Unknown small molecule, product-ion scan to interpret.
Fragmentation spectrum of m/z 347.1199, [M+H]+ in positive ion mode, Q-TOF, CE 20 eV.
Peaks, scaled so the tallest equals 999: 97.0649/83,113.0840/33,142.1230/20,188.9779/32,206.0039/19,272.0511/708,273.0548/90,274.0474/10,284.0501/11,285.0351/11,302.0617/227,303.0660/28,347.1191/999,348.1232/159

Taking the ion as [M+H]+, the neutral mass is 347.1199 - 1.0073 = 346.1126 Da.
Mass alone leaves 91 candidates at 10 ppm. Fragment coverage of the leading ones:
C13H22N4O3S2 -2.0 ppm, 80%
C12H17F2N6O2P +2.2 ppm, 82%
C15H23ClN2O3S +2.4 ppm, 82%
C14H23N2O4PS +2.9 ppm, 82%
Product-ion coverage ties C15H23ClN2O3S with C12H17F2N6O2P; formula assigned as C15H23ClN2O3S (+2.4 ppm, RDBE 5).
Consistent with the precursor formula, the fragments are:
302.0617 C13H17ClNO3S+, loss of dimethylamine or ethylamine (C2H7N)
272.0511 C12H15ClNO2S+, loss of C3H9NO
188.9779 C7H6ClO2S+, loss of C8H18N2O
113.0840 C6H11NO+, loss of C9H13ClNO2S
97.0649 C6H9O+, loss of C9H15ClN2O2S
Fragment-to-structure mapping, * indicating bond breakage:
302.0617 *C1(CNS(=O)(=O)c2ccc(C)cc2Cl)CCOCC1
188.9779 *S(=O)(=O)c1ccc(C)cc1Cl
97.0649 *CC1(*)CCOCC1
Best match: 2-chloro-N-{[4-(dimethylamino)oxan-4-yl]methyl}-4-methylbenzene-1-sulfonamide (C15H23ClN2O3S), SMILES Cc1ccc(S(=O)(=O)NCC2(N(C)C)CCOCC2)c(Cl)c1
